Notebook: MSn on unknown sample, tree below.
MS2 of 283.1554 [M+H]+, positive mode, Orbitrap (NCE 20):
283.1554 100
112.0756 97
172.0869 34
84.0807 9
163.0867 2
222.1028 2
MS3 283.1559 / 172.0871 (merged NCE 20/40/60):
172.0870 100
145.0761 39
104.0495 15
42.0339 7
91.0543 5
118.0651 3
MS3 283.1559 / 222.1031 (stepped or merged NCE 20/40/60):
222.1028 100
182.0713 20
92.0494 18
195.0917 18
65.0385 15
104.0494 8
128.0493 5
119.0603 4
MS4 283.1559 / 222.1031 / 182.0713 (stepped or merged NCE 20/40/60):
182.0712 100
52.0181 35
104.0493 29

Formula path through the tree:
C16H19N4O+, minus C6H9NO gives C10H10N3+
C16H19N4O+, minus C2H7NO gives C14H12N3+, minus C3H4 gives C11H8N3+
1. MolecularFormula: C16H18N4O
2. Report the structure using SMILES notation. c1ccccc1-c1ncc(NC(=O)C2CCNCC2)cn1
3. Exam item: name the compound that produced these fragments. N-(2-phenylpyrimidin-5-yl)piperidine-4-carboxamide
